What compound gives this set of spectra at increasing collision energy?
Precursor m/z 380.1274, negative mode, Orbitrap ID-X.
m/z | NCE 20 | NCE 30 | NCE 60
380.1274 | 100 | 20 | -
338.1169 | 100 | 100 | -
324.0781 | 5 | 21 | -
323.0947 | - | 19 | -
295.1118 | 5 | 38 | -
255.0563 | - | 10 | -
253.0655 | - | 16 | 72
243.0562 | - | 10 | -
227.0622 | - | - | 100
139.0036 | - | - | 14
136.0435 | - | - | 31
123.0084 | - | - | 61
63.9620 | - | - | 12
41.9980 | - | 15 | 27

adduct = [M-H]-
formula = C17H23N3O5S
name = N-{4-[3-(TERT-BUTYLSULFAMOYL)-4-METHOXYPHENYL]-3-METHYL-1,2-OXAZOL-5-YL}ACETAMIDE
smiles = COc1ccc(-c2c(C)noc2NC(C)=O)cc1S(=O)(=O)NC(C)(C)C
